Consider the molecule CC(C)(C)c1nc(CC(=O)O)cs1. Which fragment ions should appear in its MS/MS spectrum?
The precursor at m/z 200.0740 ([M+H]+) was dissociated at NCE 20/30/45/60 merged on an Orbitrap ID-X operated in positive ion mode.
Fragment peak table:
mass 200.0742 abundance 65 id C9H14NO2S+
mass 172.0794 abundance 3 id C8H14NOS+
mass 154.0686 abundance 100 id C8H12NS+
mass 116.0164 abundance 29 id C4H6NOS+
mass 112.0215 abundance 5
mass 98.0058 abundance 35 id C4H4NS+
mass 70.9948 abundance 33
mass 57.0697 abundance 44 id C4H9+
mass 44.9793 abundance 4
